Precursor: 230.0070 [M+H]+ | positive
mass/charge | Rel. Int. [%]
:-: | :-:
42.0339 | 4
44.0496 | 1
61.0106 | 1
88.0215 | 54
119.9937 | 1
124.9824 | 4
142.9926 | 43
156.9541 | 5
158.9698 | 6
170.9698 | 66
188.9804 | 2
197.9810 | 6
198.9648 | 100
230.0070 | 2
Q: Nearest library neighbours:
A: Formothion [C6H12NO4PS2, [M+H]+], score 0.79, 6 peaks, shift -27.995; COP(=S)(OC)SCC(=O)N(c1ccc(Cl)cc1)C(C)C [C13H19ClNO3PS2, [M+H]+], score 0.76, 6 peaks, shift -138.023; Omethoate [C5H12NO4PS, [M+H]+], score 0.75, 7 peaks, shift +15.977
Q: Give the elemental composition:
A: C5H12NO3PS2
Q: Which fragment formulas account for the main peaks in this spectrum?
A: 198.9648 C4H8O3PS2+, 197.9810 C4H9NO2PS2+, 170.9698 C3H8O2PS2+, 158.9698 C2H8O2PS2+, 156.9541 C2H6O2PS2+, 124.9824 C2H6O2PS+, 88.0215 C3H6NS+, 42.0339 C2H4N+
Q: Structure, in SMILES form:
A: CNC(=O)CSP(=S)(OC)OC
Q: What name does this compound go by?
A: dimethoate
Q: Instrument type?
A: Orbitrap ID-X
Q: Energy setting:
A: 15% (normalized)
